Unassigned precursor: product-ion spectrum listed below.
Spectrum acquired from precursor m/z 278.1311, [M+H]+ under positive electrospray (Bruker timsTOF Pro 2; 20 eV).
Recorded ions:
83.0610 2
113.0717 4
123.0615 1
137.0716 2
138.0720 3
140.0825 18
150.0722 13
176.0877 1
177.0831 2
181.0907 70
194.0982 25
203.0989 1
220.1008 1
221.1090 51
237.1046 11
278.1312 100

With [M+H]+ as the ion type, we get M = 278.1311 - 1.0073 = 277.1238.
Tolerance 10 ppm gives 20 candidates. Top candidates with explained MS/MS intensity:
C14H16FN3O2 +4.2 ppm, 99%
C11H20FN3O2S -7.9 ppm, 49%
C7H13F2N9O +9.8 ppm, 94%
Preferred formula C14H16FN3O2 -- +4.2 ppm, RDBE 8, strongest fragment support.
Peak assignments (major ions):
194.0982 C11H13FNO+, loss of C3H4N2O
181.0907 C10H12FNO+, loss of C4H5N2O
150.0722 C9H9FN+, loss of C5H8N2O2
Identified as 2-(3-fluorophenyl)-4-[(4-methyl-1,2,5-oxadiazol-3-yl)methyl]morpholine (C14H16FN3O2); SMILES: Cc1nonc1CN1CCOC(c2cccc(F)c2)C1
